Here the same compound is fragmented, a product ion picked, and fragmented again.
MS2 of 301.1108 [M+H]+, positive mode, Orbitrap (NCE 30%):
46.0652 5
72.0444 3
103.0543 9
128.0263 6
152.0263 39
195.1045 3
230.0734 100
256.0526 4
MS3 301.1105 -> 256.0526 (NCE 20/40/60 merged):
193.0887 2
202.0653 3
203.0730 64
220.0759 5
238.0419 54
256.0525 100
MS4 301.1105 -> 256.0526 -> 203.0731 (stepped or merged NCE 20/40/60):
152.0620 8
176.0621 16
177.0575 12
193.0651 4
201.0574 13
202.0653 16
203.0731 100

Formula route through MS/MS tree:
C17H18ClN2O+ -(C2H7N)-> C15H11ClNO+
Q: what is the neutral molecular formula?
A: C17H17ClN2O
Q: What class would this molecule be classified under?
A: Organoheterocyclic compounds / Benzoxazines
Q: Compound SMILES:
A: CCN=C1Nc2ccc(Cl)cc2C(C)(c2ccccc2)O1
